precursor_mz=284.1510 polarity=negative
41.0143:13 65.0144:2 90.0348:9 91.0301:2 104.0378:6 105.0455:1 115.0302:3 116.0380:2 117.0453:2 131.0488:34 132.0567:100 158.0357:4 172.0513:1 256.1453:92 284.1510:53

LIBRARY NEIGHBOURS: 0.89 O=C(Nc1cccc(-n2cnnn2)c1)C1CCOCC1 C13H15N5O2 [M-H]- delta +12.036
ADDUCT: [M-H]-
NEUTRAL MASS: 285.1590
CANDIDATE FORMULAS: C15H27NS2 (-0.8 ppm), C14H23NO5 (+2.3 ppm), C15H19N5O (-2.4 ppm), C12H25F2NO2S (+3.1 ppm), C7H21ClFN9 (-3.4 ppm); 7 CHNOPSFCl formulas within 5 ppm
FORMULA: C15H19N5O
PRECURSOR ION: C15H18N5O-
FRAGMENTS: 90.0348 C6H4N-
NAME: 2-CYCLOHEXYL-N-[3-(1H-1,2,3,4-TETRAAZOL-1-YL)PHENYL]ACETAMIDE
SMILES: O=C(CC1CCCCC1)Nc1cccc(-n2cnnn2)c1
INSTRUMENT: Orbitrap ID-X, MSn scans merged into one pseudo-MS2
COLLISION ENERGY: merged NCE 20/30/40/60
